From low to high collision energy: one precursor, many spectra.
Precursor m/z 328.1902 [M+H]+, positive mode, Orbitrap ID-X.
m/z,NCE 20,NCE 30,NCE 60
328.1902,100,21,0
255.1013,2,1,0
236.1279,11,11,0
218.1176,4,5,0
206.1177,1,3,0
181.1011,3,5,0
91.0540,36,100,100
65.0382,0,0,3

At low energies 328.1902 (C20H26NO3+) dominates the spectrum; 91.0540 (C7H7+) does so at high energies.
What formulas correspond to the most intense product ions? 236.1279 C13H18NO3+, 91.0540 C7H7+
Write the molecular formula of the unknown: C20H25NO3
What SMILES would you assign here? C1C(CO)OC(COCc2ccccc2)CN1Cc1ccccc1
